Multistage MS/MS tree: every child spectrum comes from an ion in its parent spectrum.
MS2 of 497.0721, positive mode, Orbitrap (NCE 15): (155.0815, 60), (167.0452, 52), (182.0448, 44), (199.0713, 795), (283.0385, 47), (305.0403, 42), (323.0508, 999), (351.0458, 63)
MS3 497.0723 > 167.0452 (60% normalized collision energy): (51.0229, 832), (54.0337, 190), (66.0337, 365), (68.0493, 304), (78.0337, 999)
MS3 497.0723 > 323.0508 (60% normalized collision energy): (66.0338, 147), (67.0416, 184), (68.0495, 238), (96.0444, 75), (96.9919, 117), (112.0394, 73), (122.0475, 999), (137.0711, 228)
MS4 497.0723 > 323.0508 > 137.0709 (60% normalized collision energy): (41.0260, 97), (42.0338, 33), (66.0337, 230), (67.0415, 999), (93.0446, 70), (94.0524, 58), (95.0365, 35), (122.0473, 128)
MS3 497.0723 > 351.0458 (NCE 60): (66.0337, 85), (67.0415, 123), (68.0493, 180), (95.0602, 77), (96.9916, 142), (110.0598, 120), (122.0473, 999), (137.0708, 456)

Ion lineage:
C15H19F2N6O7S2+ -(C8H12F2N4O4S2)-> C7H7N2O3+
C15H19F2N6O7S2+ -(C4H6N4O2S)-> C11H13F2N2O5S+
C15H19F2N6O7S2+ -(C3H6N4OS)-> C12H13F2N2O6S+
Question: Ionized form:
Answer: [M+H]+
Question: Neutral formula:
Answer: C15H18F2N6O7S2
Question: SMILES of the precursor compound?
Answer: COC1(NC(=O)CSC(F)F)C(=O)N2C(C(=O)O)=C(CSc3nnnn3CCO)COC21
Question: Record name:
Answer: Flomoxef
